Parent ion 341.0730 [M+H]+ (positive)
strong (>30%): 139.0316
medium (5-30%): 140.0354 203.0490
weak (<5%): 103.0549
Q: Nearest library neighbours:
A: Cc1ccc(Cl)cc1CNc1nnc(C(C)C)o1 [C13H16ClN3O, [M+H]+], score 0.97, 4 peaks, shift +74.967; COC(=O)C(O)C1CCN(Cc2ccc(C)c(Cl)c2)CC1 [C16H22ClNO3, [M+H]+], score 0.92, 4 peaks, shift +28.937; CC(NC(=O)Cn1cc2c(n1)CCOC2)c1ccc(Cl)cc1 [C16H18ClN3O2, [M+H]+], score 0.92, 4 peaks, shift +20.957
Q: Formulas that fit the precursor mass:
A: C11H18FN2O5PS (-0.2 ppm), C11H20Cl2F2O5 (+0.4 ppm), C10H20ClF2O6P (+0.9 ppm), C15H17ClN2O3S (+2.6 ppm), C14H16ClF3O4 (-9.4 ppm); 118 CHNOPSFCl formulas within 10 ppm
Q: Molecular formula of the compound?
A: C15H17ClN2O3S
Q: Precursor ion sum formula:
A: C15H18ClN2O3S+
Q: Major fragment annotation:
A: 139.0316 C8H8Cl+, 103.0549 C8H7+
Q: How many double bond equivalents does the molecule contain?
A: 8
Q: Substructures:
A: sulfonamide, benzene ring, aryl chloride
Q: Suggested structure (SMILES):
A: CC(c1ccc(Cl)cc1)N(C1CC1)S(=O)(=O)Cc1ccno1
Q: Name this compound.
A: N-[1-(4-chlorophenyl)ethyl]-N-cyclopropyl-1-(1,2-oxazol-5-yl)methanesulfonamide
Q: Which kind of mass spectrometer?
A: Bruker timsTOF Pro 2
Q: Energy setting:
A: 20 eV
Q: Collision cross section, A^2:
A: 179.8
